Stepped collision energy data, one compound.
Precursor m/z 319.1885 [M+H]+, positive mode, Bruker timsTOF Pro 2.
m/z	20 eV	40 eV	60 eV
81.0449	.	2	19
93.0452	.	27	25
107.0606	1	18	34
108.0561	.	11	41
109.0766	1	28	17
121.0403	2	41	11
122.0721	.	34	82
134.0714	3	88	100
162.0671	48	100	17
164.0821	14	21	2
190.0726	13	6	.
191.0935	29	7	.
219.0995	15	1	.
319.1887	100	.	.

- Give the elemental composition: C15H22N6O2
- Structure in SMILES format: C1(C)(CCOC)CN(C(=O)c2nnn(-c3ccn(C)n3)c2C)C1
